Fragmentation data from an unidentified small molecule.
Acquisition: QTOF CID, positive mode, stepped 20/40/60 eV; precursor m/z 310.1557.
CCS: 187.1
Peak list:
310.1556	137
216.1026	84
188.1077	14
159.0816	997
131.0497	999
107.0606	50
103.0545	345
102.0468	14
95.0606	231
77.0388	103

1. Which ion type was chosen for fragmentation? [M+H]+
2. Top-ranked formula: C18H19N3O2
3. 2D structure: O=C(CNC(=O)c1ccc(C2CCC2)cc1)Nc1cccnc1
